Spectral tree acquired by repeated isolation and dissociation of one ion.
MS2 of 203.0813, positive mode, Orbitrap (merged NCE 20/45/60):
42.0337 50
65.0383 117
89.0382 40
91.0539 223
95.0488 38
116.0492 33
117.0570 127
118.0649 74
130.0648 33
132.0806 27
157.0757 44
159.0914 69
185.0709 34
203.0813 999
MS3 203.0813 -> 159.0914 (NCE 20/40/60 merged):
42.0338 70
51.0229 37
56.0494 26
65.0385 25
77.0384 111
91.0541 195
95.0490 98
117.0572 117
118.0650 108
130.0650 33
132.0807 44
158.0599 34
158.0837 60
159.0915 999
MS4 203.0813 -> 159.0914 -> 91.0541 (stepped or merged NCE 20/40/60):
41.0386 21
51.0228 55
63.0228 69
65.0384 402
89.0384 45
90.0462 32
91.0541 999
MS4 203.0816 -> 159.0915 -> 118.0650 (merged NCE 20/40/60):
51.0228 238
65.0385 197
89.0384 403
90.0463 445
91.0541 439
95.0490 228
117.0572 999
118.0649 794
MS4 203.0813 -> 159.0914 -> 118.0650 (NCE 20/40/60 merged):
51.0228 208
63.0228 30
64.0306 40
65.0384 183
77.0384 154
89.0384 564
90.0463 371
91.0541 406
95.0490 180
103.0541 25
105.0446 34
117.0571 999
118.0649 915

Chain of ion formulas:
C11H11N2O2+ -(CO2)-> C10H11N2+ -(C2H3N)-> C8H8N+
C11H11N2O2+ -(CO2)-> C10H11N2+ -(C2H3N)-> C8H8N+
ADDUCT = [M+H]+
FORMULA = C11H10N2O2
SMILES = Cc1ccn(-c2cccc(C(=O)O)c2)n1
